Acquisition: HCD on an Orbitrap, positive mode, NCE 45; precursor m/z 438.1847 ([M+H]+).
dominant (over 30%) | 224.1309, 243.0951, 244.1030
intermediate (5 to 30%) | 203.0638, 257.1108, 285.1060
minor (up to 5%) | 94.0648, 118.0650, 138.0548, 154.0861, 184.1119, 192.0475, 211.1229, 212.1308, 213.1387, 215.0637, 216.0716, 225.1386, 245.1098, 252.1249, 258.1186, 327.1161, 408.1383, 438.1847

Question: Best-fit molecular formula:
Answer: C24H27N3O3S
Question: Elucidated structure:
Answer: COc1ccc(OC)c(NC(=O)CSC2=NC3(CCCC3)N=C2c2ccc(C)cc2)c1
